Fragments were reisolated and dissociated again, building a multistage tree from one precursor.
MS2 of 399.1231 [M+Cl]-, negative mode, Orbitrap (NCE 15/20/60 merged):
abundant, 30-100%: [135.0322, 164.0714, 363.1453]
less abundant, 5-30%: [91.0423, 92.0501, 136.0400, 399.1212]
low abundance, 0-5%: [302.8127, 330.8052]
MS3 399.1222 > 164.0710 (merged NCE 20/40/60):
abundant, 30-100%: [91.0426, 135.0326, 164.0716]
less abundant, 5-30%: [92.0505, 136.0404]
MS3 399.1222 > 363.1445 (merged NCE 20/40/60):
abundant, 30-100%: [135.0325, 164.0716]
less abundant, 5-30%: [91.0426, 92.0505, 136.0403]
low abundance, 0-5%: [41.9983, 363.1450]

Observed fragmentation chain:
C20H20ClN4O3- -(C11H10ClN3O)-> C9H10NO2-
C20H20ClN4O3- -(ClH)-> C20H19N4O3-
FORMULA: C20H20N4O3
SMILES: CCOC(=O)c1ccc(NC(=O)NCc2ccc(-n3cccn3)cc2)cc1
